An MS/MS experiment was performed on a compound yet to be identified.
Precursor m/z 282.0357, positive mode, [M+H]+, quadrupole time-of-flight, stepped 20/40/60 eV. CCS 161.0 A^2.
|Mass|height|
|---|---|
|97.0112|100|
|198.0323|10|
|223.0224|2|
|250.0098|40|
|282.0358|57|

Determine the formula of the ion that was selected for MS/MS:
C13H13ClNO2S+
Which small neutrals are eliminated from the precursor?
CH4O (methanol) to 250.0098
Elemental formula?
C13H12ClNO2S
What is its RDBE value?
8
Structure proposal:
COC(=O)c1ccc(NCc2ccsc2)cc1Cl
